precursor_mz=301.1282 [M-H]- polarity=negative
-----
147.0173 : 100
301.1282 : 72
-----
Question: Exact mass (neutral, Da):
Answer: 302.1354
Question: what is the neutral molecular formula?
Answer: C13H17F3N4O
Question: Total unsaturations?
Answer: 6
Question: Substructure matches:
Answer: amide, tertiary amine, piperidine, pyrimidine, trifluoromethyl
Question: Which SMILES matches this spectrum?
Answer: n1cc(C(=O)NC2CCCN(CC)C2)cnc1C(F)(F)F
Question: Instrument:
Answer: Bruker timsTOF Pro 2
Question: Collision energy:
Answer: 20 eV
Question: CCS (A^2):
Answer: 181.6
